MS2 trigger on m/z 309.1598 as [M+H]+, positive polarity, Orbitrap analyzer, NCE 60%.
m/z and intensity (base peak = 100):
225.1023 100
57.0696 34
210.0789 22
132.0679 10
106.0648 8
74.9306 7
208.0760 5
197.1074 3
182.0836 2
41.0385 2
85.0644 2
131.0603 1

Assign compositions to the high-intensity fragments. 225.1023 C14H13N2O+; 210.0789 C13H10N2O+; 57.0696 C4H9+
List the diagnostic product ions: 57.0696 = butyl cation
Which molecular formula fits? C19H20N2O2
Tentative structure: Cc1c(NC(=O)CC(C)C)cccc1-c1nc2ccccc2o1
